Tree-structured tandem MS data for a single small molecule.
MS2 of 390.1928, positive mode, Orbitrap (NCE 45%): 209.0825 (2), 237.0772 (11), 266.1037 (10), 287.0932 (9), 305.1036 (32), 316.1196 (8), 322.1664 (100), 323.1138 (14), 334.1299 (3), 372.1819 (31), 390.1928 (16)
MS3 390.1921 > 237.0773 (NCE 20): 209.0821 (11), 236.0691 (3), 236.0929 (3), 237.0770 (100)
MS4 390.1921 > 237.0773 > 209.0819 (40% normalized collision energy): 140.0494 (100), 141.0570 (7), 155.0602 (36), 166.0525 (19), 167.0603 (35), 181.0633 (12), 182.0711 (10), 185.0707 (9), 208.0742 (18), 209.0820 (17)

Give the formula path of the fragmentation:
C22H24N5O2+ -(C9H15NO)-> C13H9N4O+ -(CO)-> C12H9N4+
{"adduct": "[M+H]+", "formula": "C22H23N5O2", "class": "Pyridines and derivatives / Phenylpyridines", "smiles": "CC1(C)CN(C(=O)c2ccc(-c3cccc4nc(NC(=O)C5CC5)nn34)cc2)C1", "name": "Solcitinib"}
